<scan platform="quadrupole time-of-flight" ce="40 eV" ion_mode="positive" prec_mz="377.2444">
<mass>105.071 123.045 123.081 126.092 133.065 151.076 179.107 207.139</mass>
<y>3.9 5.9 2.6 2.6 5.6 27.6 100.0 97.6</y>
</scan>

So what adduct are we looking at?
[M+H]+
What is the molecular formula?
C21H32N2O4
Identify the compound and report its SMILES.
CCOc1ccc(C(C)(C)C(=O)NC2CCC(=O)NC2(C)C)cc1OCC
